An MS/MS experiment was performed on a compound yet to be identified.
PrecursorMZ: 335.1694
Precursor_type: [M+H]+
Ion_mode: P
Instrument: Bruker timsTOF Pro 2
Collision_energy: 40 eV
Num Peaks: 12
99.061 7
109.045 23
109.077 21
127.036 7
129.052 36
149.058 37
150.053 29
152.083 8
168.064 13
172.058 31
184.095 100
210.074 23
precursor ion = C14H22F3N4O2+
formula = C14H21F3N4O2
smiles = C(Cc1cnn(C)c1)NC(=O)N1CCC(C(O)C(F)(F)F)CC1
